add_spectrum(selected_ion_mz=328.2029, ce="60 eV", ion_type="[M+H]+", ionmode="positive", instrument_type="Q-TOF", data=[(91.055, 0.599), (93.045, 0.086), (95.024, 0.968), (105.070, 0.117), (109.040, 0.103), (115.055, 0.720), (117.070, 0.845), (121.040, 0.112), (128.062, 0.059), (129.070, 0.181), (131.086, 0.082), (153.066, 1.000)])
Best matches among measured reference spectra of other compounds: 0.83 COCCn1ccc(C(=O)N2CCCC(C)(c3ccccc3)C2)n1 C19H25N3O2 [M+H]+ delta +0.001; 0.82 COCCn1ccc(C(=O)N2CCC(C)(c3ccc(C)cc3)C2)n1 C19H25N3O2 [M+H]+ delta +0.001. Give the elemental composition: C19H25N3O2. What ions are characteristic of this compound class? 91.055 = benzyl/tropylium. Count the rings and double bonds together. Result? 9. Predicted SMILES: COCCn1ccc(C(=O)N2C(C)CC(c3ccccc3)C2C)n1.
